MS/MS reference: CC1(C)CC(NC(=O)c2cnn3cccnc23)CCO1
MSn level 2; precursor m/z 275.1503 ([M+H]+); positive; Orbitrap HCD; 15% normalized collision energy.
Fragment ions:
56.0495	6%,
95.0855	11%,
113.0960	3%,
146.0349	18%,
163.0613	100%,
164.0455	8%,
201.0772	2%,
219.0878	10%,
275.1503	22%
